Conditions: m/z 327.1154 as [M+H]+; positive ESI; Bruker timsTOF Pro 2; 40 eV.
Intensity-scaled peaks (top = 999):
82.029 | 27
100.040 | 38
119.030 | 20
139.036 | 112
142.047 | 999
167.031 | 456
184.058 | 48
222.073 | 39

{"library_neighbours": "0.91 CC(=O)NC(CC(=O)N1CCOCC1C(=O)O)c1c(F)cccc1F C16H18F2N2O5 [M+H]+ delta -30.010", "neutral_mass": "326.1078", "formula": "C15H16F2N2O4", "smiles": "CC(=O)NC(CC(=O)NC1(C(=O)O)CC1)c1c(F)cccc1F"}
